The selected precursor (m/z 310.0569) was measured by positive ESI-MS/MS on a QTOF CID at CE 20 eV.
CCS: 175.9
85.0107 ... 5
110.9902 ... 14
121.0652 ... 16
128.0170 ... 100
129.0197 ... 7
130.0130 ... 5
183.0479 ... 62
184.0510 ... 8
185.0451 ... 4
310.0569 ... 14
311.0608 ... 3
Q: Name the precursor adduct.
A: [M+H]+
Q: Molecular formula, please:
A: C14H15NO3S2
Q: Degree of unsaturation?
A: 8
Q: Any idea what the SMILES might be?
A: CC(NC(=O)c1cccs1)c1ccc(S(C)(=O)=O)cc1
